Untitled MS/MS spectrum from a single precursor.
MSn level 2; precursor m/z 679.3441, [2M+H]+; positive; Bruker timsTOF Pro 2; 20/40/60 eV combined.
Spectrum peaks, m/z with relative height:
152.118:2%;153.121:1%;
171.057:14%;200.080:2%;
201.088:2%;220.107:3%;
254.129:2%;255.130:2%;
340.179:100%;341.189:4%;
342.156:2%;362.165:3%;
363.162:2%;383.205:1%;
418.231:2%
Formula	C18H21N5O2
Smiles	N1CCN(C2CCN(C(=O)c3ccn(-c4ccccc4)n3)CC2)C1=O
